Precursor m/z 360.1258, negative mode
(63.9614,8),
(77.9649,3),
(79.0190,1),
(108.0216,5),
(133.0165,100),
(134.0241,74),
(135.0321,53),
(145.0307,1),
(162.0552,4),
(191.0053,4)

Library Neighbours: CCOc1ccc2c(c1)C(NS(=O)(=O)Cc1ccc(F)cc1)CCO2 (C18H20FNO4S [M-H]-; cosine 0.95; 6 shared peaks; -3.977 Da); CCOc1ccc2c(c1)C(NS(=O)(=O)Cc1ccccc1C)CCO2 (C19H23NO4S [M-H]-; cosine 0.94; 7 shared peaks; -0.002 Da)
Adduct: [M-H]-
Neutral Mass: 361.1348
Candidate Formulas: C13H28ClNO6S (+1.4 ppm), C19H23NO4S (-4.7 ppm), C14H23N3O6S (+6.4 ppm), C17H28ClNOS2 (+8.3 ppm); 83 CHNOPSFCl formulas within 10 ppm
Formula: C19H23NO4S
Smiles: CCOc1ccc2c(c1)C(NS(=O)(=O)Cc1cccc(C)c1)CCO2
Instrument: Bruker timsTOF Pro 2
Collision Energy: 60 eV
Ccs: 185.1
